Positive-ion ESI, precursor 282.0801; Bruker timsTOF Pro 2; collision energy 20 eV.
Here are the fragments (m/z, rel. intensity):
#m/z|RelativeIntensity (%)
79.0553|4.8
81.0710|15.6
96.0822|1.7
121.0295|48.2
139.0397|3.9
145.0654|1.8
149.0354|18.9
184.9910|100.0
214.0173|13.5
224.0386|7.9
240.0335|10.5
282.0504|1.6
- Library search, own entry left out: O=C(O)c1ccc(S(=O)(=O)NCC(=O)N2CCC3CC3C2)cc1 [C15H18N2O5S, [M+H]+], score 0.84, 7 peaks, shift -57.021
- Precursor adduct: [M+H]+
- Monoisotopic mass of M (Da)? 281.0722
- Best-fit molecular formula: C13H15NO4S
- Does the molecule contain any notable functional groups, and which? carboxylic acid; sulfonamide; benzene ring
- Compound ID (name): 4-[bis(prop-2-en-1-yl)sulfamoyl]benzoic acid
- Structure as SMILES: C=CCN(CC=C)S(=O)(=O)c1ccc(C(=O)O)cc1
